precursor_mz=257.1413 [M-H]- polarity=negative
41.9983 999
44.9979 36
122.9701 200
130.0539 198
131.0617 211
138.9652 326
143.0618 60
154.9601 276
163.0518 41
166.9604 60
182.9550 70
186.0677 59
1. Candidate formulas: C6H20ClFN8 (+0.9 ppm), C14H18N4O (+2.0 ppm), C11H19FN4O2 (-2.4 ppm), C14H26S2 (+3.8 ppm), C12H23N2O2P (-4.4 ppm)
2. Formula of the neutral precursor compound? C14H18N4O
3. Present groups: urea, benzene ring, pyrrolidine, pyrazole
4. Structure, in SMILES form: c12ccc(CCNC(=O)N3CCCC3)cc1[nH]nc2
5. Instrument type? Orbitrap ID-X
6. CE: NCE 60
